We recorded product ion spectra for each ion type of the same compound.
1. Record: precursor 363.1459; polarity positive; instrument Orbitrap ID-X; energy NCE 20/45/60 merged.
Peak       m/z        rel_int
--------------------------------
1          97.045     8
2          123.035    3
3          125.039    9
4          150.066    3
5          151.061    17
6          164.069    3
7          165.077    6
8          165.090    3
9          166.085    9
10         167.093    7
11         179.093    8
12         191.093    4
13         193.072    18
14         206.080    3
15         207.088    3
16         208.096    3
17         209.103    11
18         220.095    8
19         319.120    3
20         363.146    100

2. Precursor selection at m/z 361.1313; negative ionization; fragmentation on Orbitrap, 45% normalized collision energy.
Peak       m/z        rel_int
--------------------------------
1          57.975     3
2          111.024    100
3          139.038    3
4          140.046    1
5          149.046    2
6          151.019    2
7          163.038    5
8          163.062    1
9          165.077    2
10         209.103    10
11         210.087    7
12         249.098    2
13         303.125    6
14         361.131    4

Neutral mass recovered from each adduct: 362.1386 from 363.1459 as [M+H]+, 362.1386 from 361.1313 as [M-H]-.
Question: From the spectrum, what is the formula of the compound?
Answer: C17H19FN4O4
Question: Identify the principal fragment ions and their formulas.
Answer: from the [M-H]- precursor, 303.125 C15H16FN4O2-, 209.103 C9H13N4O2-, 163.038 C7H5N3O2-
Question: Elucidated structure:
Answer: Cn1ncc(NC(=O)COc2ccc(F)cc2)c(N2CCOCC2)c1=O
